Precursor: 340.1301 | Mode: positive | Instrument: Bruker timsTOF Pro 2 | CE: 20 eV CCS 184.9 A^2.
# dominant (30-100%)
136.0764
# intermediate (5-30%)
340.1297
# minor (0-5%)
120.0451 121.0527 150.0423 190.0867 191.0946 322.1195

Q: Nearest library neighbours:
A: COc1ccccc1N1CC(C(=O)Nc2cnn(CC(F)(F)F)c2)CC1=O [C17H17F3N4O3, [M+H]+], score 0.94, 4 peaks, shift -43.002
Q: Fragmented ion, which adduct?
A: [M+H]+
Q: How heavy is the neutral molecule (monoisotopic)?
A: 339.1219
Q: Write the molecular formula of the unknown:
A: C18H17N3O4
Q: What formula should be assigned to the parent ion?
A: C18H18N3O4+
Q: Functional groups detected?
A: lactam; methoxy; aniline nitrogen; benzene ring
Q: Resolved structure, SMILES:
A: COc1ccccc1N1CCC(Nc2ccc3oc(=O)[nH]c3c2)C1=O
